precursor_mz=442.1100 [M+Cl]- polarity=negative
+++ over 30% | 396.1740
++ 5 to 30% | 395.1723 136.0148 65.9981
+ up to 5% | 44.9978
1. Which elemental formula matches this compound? C18H19F2N5O4
2. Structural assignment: COc1cc(OC)c(F)c(COc2cnc(Nc3cnn(CCO)c3)nc2)c1F
3. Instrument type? Orbitrap ID-X, MSn scans merged into one pseudo-MS2
4. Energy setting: NCE 15/20/40/60 merged
